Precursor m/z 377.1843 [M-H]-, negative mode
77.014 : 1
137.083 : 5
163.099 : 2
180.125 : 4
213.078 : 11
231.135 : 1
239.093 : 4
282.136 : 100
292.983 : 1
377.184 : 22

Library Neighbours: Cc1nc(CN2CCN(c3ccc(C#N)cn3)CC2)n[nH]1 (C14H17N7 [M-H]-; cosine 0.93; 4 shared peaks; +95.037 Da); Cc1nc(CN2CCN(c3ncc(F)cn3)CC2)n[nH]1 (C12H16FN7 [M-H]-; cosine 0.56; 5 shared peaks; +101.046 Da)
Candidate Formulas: C19H22N8O (-0.2 ppm), C13H27ClF4N6 (-1.6 ppm), C9H28F2N10S2 (+2.1 ppm), C16H28F2N4O2S (+3.9 ppm); 28 CHNOPSFCl formulas within 5 ppm
Formula: C19H22N8O
Rdbe: 13
Groups: amide; tertiary amine; benzene ring; piperazine
Smiles: Cc1nc(CN2CCN(c3ccc(C(=O)Nc4ccccc4)nn3)CC2)n[nH]1
Instrument: Orbitrap ID-X
Collision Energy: NCE 30
